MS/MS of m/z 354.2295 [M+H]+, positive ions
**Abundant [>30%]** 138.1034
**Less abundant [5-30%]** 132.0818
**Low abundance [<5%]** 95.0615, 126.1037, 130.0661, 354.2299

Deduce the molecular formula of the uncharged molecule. C20H27N5O
What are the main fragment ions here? 138.1034 C7H12N3+; 132.0818 C9H10N+; 95.0615 C5H7N2+
Which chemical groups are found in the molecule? amide, tertiary amine, benzene ring, imidazole
Write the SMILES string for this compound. CN(C)c1ncc(CN2Cc3ccccc3CC2C(=O)NC2CC2)n1C
Instrument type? Bruker timsTOF Pro 2
Which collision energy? stepped 20/40/60 eV
Collision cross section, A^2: 185.8
